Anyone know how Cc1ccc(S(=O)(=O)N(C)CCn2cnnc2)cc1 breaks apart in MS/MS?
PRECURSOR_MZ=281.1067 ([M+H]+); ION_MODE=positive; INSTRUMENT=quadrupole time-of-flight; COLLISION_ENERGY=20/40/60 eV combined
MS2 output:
Abundant, 30-100% | 91.0547 212.0747
Less abundant, 5-30% | 155.0165 281.1070
Low abundance, 0-5% | 65.0392
